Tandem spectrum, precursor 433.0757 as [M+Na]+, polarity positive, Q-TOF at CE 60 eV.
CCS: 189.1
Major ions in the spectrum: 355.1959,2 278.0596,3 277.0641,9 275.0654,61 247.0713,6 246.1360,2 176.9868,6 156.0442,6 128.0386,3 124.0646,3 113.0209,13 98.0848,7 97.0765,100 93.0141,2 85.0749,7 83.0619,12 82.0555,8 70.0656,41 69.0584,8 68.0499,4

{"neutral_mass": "410.0860", "precursor_ion": "C17H16F2N4NaO4S+", "fragments": "97.0765 C5H9N2+, 85.0749 C4H9N2+, 83.0619 C4H7N2+, 70.0656 C4H8N+, 69.0584 C4H7N+", "formula": "C17H16F2N4O4S", "rdbe": "11", "groups": "tertiary amine, sulfonamide, benzene ring, piperazine, furan, aryl fluoride", "smiles": "O=S(=O)(c1cc(F)ccc1F)N1CCN(Cc2nc(-c3ccco3)no2)CC1"}
